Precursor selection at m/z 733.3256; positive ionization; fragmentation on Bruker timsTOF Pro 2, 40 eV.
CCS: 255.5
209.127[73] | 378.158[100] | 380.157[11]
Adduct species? [2M+Na]+. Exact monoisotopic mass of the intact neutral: 355.1678. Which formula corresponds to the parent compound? C15H25N5O3S. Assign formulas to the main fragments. 209.127 C9H18N2NaO2+. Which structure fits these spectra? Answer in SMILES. CCCc1nnc(NC(=O)N2CCCC(O)(CC(=O)N(C)C)C2)s1. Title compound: 3-[(dimethylcarbamoyl)methyl]-3-hydroxy-N-(5-propyl-1,3,4-thiadiazol-2-yl)piperidine-1-carboxamide.
